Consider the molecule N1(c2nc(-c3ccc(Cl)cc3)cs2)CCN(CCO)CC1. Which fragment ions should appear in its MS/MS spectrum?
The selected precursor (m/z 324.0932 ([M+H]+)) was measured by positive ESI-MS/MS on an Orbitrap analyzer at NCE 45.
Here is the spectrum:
42.0335: 0.03 | 45.0333: 0.02 | 70.0647: 0.14 | 88.0752: 0.28 | 114.0908: 0.10 | 168.9867: 0.03 | 237.0248: 1.00 | 263.0401: 0.10 | 324.0931: 0.06
